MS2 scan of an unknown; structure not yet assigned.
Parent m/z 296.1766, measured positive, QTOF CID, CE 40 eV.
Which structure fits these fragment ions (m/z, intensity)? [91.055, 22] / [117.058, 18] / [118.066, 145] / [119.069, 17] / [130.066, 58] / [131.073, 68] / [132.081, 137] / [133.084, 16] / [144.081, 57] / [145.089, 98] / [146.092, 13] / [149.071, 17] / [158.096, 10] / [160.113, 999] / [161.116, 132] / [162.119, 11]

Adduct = [M+H]+
Neutral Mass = 295.1685
Precursor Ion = C18H22N3O+
Fragments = 160.113 C11H14N+; 145.089 C10H11N+; 132.081 C9H10N+; 131.073 C9H9N+; 118.066 C8H8N+
Diagnostic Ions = 91.055 = benzyl/tropylium
Formula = C18H21N3O
Rdbe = 10
Groups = amide, aniline nitrogen, benzene ring, pyridine
Smiles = O=C(CN1CCCCc2ccccc21)NCc1ccccn1
